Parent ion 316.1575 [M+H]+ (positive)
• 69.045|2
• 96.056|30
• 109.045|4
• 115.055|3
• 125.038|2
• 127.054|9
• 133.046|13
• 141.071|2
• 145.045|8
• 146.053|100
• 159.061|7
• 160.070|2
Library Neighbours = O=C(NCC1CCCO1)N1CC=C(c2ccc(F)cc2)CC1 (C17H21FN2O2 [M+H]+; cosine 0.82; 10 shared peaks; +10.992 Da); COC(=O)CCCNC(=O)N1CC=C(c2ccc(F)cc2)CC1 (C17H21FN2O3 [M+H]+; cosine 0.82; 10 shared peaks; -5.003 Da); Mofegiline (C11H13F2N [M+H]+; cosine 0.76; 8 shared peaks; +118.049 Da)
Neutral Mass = 315.1495
Candidate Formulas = C16H18FN5O (+2.2 ppm), C16H21N5S (-4.9 ppm), C13H22FN5OS (-8.5 ppm); 33 CHNOPSFCl formulas within 10 ppm
Formula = C16H18FN5O
Fragments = 159.061 C11H8F+; 146.053 C10H7F+; 145.045 C10H6F+; 133.046 C9H6F+; 127.054 C10H7+; 109.045 C7H6F+; 96.056 C4H6N3+
Diagnostic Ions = 109.045 = fluorobenzyl
Smiles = Cn1cnc(CNC(=O)N2CC=C(c3ccc(F)cc3)CC2)n1
Instrument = Bruker timsTOF Pro 2
Collision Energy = 60 eV
Ccs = 179.5
